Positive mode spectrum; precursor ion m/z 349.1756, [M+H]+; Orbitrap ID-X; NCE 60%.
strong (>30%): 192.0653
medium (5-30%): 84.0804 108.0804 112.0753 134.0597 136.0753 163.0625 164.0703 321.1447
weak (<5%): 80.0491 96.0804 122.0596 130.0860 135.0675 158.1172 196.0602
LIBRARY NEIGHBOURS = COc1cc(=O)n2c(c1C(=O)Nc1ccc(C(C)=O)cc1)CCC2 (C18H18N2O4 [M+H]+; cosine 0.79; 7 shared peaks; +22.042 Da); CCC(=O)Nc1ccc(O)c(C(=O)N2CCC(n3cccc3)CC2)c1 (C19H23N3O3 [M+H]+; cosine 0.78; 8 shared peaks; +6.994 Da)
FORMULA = C18H24N2O5
FRAGMENTS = 192.0653 C10H10NO3+, 134.0597 C8H8NO+, 108.0804 C7H10N+
DIAGNOSTIC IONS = 84.0804 = tetrahydropyridinium (piperidine type)
GROUPS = ester; amide; methoxy; pyridine; piperidine
SMILES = CCOC(=O)C1CCCN(C(=O)c2c(OC)cc(=O)n3c2CCC3)C1
NAME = ethyl 1-(7-methoxy-5-oxo-1,2,3,5-tetrahydroindolizine-8-carbonyl)piperidine-3-carboxylate
